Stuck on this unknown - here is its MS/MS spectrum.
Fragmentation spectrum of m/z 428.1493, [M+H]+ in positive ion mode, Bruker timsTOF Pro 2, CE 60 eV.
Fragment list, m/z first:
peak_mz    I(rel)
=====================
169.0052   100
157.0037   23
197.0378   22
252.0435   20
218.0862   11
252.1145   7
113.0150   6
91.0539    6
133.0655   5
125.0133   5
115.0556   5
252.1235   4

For [M+H]+ the neutral molecule weighs 428.1493 - 1.0073 = 427.1420.
185 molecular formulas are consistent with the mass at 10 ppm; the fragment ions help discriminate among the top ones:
C16H19F2N7O5 +1.1 ppm, 91%
C19H21N7O3S -1.5 ppm, 100%
C21H22ClN5O3 +2.1 ppm, 100%
Fragment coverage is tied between C21H22ClN5O3 and C19H21N7O3S; the assignment is C21H22ClN5O3 (+2.1 ppm, RDBE 13).
Can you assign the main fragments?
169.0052 C8H6ClO2+, loss of C13H17N5O
133.0655 C9H9O+, loss of C12H14ClN5O2
115.0556 C9H7+, loss of C12H16ClN5O3
113.0150 C6H6Cl+, loss of C15H17N5O3
91.0539 C7H7+, loss of C14H16ClN5O3; benzyl/tropylium
Formula C21H22ClN5O3 - structure c1cccc(CC(C(=O)NCc2cc(Cl)c3c(c2)OCCCO3)n2nnnc2C)c1.
